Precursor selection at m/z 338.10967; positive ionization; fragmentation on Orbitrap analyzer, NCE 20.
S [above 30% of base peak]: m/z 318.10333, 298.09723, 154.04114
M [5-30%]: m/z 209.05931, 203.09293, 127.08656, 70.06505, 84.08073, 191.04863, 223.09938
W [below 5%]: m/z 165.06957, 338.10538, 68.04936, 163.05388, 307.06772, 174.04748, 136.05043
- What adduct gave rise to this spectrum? [M+H]+
- What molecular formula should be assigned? C11H17F2N5O3S
- Proposed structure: S(=O)(=O)(NC)C1CCN(C(=O)Nc2cnn(C)c2C(F)F)C1
- Substance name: N-[5-(difluoromethyl)-1-methyl-1H-pyrazol-4-yl]-3-(methylsulfamoyl)pyrrolidine-1-carboxamide
